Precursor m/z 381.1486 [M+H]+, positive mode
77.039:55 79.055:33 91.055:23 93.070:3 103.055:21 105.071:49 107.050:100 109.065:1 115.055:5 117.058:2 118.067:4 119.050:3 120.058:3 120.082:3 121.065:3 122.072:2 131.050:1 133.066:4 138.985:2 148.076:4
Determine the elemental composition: C18H24N2O5S
Which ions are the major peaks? 133.066 C9H9O+, 115.055 C9H7+, 107.050 C7H7O+, 105.071 C8H9+, 103.055 C8H7+, 91.055 C7H7+, 79.055 C6H7+, 77.039 C6H5+
How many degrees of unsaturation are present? 8
Identify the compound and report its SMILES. COCc1ccc(C2CCCN2CCOc2ccc(S(N)(=O)=O)cc2)o1
Instrument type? Bruker timsTOF Pro 2
Energy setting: 60 eV
CCS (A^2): 186.7
